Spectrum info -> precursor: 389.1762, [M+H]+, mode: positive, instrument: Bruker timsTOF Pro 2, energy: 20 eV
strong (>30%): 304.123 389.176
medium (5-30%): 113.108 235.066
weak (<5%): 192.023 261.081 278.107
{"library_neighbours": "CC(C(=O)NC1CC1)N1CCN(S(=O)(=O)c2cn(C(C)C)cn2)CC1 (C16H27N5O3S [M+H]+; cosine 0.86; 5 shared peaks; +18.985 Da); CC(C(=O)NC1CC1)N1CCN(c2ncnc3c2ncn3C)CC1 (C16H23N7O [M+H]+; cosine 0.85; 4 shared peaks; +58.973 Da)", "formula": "C18H24N6O2S", "fragments": "304.123 C14H18N5OS+; 235.066 C10H11N4OS+; 113.108 C6H13N2+", "groups": "amide, tertiary amine, piperazine, pyrazole, thiazole", "smiles": "CC(C(=O)NC1CC1)N1CCN(C(=O)c2csc(-c3cnn(C)c3)n2)CC1"}
